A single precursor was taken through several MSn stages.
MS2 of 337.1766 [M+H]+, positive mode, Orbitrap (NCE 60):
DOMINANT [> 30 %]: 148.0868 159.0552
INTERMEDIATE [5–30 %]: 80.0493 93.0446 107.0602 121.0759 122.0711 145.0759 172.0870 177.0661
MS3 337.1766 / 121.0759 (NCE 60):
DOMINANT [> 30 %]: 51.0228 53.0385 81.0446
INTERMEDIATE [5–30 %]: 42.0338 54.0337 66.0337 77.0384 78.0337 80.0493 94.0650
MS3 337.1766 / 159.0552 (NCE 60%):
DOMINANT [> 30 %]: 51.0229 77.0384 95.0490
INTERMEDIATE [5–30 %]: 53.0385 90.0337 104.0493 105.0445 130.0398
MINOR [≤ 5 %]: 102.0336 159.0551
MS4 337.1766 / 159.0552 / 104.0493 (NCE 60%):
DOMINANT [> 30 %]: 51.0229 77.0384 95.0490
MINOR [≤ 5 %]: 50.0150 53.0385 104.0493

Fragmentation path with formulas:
C18H21N6O+, minus C11H12N4O gives C7H9N2+
C18H21N6O+, minus C9H14N4 gives C9H7N2O+, minus C2HNO gives C7H6N+
Q: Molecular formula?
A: C18H20N6O
Q: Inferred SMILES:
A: C(=O)(c1nn(C)c2ccccc12)N(C)C1CN(c2ccc(C)nn2)C1
Q: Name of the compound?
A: N,1-dimethyl-N-[1-(6-methylpyridazin-3-yl)azetidin-3-yl]-1H-indazole-3-carboxamide
